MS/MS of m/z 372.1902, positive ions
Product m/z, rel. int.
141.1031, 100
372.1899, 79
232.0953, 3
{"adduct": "[M+H]+", "formula": "C18H24F3N3O2", "groups": "secondary amine, urea, benzene ring, piperidine, morpholine, trifluoromethyl", "smiles": "N1CCCC(CNC(=O)N2CCOC(c3ccc(C(F)(F)F)cc3)C2)C1", "name": "N-[(piperidin-3-yl)methyl]-2-[4-(trifluoromethyl)phenyl]morpholine-4-carboxamide", "instrument": "Bruker timsTOF Pro 2", "collision_energy": "20 eV", "ccs": "173.8"}
